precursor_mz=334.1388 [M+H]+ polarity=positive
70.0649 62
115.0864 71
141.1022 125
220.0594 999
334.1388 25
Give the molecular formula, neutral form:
C17H20FN3OS
Annotate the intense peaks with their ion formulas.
220.0594 C12H11FNS+, 141.1022 C7H13N2O+, 115.0864 C5H11N2O+
What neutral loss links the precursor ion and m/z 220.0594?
C5H10N2O
Structure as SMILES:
c1(C)nc(-c2ccc(F)cc2)sc1C(C)NC(=O)C1CCCN1
Which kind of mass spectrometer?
Orbitrap ID-X
CE:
NCE 15%
